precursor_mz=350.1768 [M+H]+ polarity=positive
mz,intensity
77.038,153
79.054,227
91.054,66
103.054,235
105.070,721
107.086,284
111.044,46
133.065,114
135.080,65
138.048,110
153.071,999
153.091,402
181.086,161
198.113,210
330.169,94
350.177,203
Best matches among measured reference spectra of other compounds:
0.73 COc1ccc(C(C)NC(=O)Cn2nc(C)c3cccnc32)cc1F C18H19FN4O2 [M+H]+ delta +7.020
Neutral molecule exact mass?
349.1689
Which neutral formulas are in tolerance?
C19H24FNO4 (+1.7 ppm), C16H29Cl2N3O (+2.2 ppm), C14H25ClFN5O2 (+4.1 ppm), C13H25FN5O3P (+4.6 ppm), C19H27NO3S (-4.7 ppm); 41 CHNOPSFCl formulas within 10 ppm
So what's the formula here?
C19H24FNO4
For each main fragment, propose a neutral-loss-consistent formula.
181.086 C10H13O3+, 153.091 C9H13O2+, 153.071 C9H10FO+, 107.086 C8H11+, 105.070 C8H9+, 103.054 C8H7+, 79.054 C6H7+, 77.038 C6H5+
Index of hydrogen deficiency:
8
Structural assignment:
COc1ccccc1C(CF)NC(=O)C12CCC(C(=O)O)(CC1)CC2
Instrument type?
Bruker timsTOF Pro 2
Which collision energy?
20/40/60 eV combined
Collision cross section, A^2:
183.3
